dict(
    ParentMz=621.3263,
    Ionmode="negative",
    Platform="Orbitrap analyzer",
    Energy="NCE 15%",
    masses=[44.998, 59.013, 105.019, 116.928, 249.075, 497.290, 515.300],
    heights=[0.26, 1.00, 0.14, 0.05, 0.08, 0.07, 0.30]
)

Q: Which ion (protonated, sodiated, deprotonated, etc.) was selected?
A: [M+HCOO]-
Q: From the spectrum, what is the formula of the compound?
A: C32H48O9
Q: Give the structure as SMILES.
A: COC1CC(OC2CCC3(C)C(CCC4C3CCC3(C)C(C5=CC(=O)OC5)C(OC(C)=O)CC43O)C2)OC(C)C1O
